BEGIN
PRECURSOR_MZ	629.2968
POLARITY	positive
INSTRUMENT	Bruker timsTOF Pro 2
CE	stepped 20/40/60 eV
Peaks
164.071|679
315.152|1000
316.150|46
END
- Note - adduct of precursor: [2M+H]+
- Assigned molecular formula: C15H20F2N2O3
- Anyone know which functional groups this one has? amide; alcohol; pyridine; piperidine
- Output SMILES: CCc1nc(O)c(C(=O)N2CCC(O)(C(F)F)CC2)cc1C
